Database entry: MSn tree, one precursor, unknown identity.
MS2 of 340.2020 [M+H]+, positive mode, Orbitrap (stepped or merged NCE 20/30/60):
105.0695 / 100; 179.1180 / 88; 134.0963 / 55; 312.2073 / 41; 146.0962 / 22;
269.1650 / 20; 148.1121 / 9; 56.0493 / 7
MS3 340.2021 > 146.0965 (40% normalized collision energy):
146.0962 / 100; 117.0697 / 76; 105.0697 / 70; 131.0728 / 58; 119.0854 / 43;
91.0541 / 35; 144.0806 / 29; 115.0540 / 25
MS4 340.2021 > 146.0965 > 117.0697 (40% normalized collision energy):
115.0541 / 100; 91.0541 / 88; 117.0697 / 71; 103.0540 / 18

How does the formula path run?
C20H26N3O2+ -(C10H14N2O2)-> C10H12N+ -(CH3N)-> C9H9+
What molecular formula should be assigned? C20H25N3O2
Tentative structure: c1ccccc1CC1C(=O)NCCCN1Cc1noc2c1CCCC2
